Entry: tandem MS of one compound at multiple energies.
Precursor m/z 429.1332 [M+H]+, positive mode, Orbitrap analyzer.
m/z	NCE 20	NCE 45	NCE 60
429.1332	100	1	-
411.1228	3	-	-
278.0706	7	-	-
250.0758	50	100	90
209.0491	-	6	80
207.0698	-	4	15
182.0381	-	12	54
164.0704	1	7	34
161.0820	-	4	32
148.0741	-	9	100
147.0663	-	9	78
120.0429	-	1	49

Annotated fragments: 250.0758 C10H12N5OS+; 164.0704 C9H10NO2+; 120.0429 C5H4N4+. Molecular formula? C19H20N6O4S. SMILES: O=C(Cn1nc2c(N3CCSCC3)nccn2c1=O)Nc1ccc2c(c1)OCCO2.
